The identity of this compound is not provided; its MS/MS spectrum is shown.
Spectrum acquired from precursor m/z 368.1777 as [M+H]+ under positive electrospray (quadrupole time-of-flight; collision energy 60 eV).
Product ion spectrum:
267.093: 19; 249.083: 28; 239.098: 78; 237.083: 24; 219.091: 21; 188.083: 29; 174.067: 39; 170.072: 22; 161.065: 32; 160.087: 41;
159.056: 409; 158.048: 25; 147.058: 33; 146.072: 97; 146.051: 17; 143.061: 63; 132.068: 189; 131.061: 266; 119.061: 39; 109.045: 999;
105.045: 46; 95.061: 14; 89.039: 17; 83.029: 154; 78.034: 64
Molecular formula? C21H22FN3O2
Deduced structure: O=c1cc(CN(Cc2cccc(F)c2)CC2CCCO2)nc2ccccn12
